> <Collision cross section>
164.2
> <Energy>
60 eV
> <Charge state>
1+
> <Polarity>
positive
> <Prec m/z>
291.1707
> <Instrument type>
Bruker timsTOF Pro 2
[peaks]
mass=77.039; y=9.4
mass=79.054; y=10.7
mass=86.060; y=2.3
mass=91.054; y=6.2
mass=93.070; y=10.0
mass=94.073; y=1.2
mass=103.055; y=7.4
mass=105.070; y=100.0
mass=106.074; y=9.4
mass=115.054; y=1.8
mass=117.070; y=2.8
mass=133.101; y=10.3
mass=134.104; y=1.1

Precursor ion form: [M+H]+. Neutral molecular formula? C16H22N2O3. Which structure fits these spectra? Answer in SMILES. Cc1ccc(C(C)(C)C(=O)N2CCOC(C(N)=O)C2)cc1.
